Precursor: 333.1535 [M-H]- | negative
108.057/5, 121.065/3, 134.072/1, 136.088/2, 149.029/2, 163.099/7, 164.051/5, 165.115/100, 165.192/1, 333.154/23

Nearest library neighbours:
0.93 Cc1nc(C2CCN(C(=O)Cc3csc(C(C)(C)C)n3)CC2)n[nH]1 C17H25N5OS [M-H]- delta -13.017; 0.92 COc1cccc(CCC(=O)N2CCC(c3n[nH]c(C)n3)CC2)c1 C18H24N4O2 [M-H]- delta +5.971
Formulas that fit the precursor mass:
C17H20F2N4O (+0.8 ppm), C12H18N10O2 (-1.9 ppm), C16H25ClF2N2O (-4.7 ppm), C11H22F4N4O3 (-6.1 ppm), C15H28ClN2O2P (+9.2 ppm); 41 CHNOPSFCl formulas within 10 ppm
Write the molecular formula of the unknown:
C17H20F2N4O
Calc. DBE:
9
Contained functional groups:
amide; benzene ring; piperidine; aryl fluoride
Propose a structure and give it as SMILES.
Cc1nc(C2CCN(C(=O)C(C)c3c(F)cccc3F)CC2)n[nH]1
Instrument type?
Bruker timsTOF Pro 2
Energy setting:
stepped 20/40/60 eV
Collision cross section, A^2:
183.1
